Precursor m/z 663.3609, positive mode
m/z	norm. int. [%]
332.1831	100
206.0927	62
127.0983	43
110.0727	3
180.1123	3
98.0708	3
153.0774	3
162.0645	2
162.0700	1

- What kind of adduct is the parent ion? [2M+H]+
- Which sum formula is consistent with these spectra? C15H21N7O2
- Molecular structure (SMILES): CCn1cnnc1CNC(=O)Nc1ccc(N2CCOCC2)nc1
- Instrument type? Bruker timsTOF Pro 2
- Energy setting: 20/40/60 eV combined
- Collision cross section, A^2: 249.1
